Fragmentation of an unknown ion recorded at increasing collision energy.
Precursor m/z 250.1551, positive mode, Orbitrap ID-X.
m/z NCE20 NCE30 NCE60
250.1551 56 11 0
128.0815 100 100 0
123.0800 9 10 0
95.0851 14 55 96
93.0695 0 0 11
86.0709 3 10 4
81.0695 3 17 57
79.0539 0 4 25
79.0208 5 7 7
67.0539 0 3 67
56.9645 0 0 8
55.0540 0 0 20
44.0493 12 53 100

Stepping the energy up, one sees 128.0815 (C5H10N3O+) lose its lead to 44.0493 (C2H6N+).
Adduct:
[M+H-H2O]+
Assign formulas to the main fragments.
128.0815 C5H10N3O+, 123.0800 C8H11O+, 95.0851 C7H11+, 93.0695 C7H9+, 81.0695 C6H9+, 79.0539 C6H7+, 67.0539 C5H7+, 55.0540 C4H7+
From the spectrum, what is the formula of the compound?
C13H21N3O3
Inferred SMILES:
Cc1nc(CN(C)C(=O)CC2CCCCC2O)no1
